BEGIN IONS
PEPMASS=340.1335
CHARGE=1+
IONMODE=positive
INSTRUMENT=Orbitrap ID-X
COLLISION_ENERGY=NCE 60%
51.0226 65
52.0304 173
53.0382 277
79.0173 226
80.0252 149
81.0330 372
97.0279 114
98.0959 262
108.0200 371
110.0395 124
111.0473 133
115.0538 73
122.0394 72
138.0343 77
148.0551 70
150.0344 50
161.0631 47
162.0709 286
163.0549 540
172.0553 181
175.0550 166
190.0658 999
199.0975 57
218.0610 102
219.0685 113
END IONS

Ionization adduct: [M+H]+
Monoisotopic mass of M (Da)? 339.1271
Precursor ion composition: C20H19FNO3+
Neutral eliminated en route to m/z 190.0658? C9H10O2
Molecular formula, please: C20H18FNO3
Molecular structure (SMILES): Cc1ccc(OCc2ccc(C(=O)Nc3ccc(F)cc3)o2)cc1C
